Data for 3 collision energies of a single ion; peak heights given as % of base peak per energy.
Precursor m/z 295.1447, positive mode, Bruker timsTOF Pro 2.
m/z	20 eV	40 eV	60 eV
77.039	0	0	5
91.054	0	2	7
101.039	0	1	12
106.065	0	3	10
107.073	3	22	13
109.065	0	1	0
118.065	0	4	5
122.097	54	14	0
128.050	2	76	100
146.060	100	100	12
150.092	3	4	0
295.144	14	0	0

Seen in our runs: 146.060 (C9H8NO+) tops the low-energy scan, 128.050 (C9H6N+) tops the high-energy scan.
ADDUCT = [M+H]+
FRAGMENTS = 146.060 C9H8NO+; 128.050 C9H6N+; 122.097 C8H12N+; 107.073 C7H9N+; 106.065 C7H8N+; 101.039 C8H5+
FORMULA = C18H18N2O2
SMILES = Cc1ccc(N(C)C(=O)C2CC(=O)Nc3ccccc32)cc1
NAME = N-methyl-N-(4-methylphenyl)-2-oxo-1,2,3,4-tetrahydroquinoline-4-carboxamide
